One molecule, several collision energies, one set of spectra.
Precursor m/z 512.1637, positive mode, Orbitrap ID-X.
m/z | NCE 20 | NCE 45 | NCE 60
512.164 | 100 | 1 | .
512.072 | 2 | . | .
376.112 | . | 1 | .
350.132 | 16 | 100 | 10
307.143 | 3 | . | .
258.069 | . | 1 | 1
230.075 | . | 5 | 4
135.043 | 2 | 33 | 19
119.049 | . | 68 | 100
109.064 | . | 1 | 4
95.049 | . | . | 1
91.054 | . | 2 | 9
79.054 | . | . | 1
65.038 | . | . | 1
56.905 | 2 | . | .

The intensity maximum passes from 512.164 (C29H26N3O4S+) at low energy to 119.049 (C8H7O+) at high energy.
Which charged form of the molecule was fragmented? [M+H]+
Interpreted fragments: 350.132 C20H20N3OS+; 135.043 C8H7O2+; 119.049 C8H7O+
Anyone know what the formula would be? C29H25N3O4S
SMILES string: Cc1ccccc1C(=O)N1CCc2cc(-c3nc(NC(=O)Cc4ccc5c(c4)OCO5)sc3C)ccc21
